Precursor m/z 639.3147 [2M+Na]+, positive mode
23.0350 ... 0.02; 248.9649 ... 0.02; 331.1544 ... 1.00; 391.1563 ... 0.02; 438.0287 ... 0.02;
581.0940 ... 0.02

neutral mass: 308.1637
formula: C18H20N4O
instrument: Bruker timsTOF Pro 2
collision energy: 20 eV
ccs: 249.0
